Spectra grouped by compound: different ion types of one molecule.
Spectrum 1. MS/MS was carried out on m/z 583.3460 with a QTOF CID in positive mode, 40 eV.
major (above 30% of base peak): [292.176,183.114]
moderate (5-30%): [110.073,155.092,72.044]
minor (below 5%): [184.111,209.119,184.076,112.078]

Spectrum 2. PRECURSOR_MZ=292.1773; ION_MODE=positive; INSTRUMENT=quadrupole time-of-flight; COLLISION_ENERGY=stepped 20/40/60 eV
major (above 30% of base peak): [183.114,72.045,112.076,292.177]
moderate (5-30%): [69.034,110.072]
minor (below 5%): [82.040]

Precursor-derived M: 291.1694 from 583.3460 as [2M+H]+; 291.1700 from 292.1773 as [M+H]+.
Best-fit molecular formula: C14H21N5O2
Major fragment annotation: from the [M+H]+ precursor, 183.114 C9H15N2O2+; 112.076 C6H10NO+; 110.072 C5H8N3+; 72.045 C3H6NO+; 69.034 C4H5O+
SMILES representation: CC1CC(=O)NC(C(=O)NCCn2cnnc2C2CC2)C1
